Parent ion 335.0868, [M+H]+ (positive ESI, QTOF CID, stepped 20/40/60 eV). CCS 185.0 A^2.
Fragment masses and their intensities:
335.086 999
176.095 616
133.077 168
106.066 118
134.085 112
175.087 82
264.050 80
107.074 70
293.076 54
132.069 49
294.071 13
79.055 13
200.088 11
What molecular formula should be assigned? C16H15FN2O3S. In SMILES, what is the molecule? CC(=O)N1Cc2ccc(NS(=O)(=O)c3ccc(F)cc3)cc2C1.
